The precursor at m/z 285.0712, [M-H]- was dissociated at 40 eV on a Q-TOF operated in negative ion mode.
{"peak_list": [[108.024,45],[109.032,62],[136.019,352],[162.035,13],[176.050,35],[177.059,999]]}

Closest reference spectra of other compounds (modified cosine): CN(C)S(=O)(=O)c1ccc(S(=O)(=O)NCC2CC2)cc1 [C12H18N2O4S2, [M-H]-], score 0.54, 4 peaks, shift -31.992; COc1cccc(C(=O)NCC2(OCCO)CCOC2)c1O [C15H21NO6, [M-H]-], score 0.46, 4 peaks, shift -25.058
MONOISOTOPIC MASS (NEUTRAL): 286.0787
Formulas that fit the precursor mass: C12H15FN2O3S (-0.9 ppm), C12H12F6O (-2.6 ppm), C12H18ClF3S (+5.2 ppm); 43 CHNOPSFCl formulas within 10 ppm
What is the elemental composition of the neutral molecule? C12H15FN2O3S
What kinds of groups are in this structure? amide; sulfonamide; benzene ring; aryl fluoride
Enter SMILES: CN(C)S(=O)(=O)c1cc(NC(=O)C2CC2)ccc1F
What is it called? N-[3-(dimethylsulfamoyl)-4-fluorophenyl]cyclopropanecarboxamide
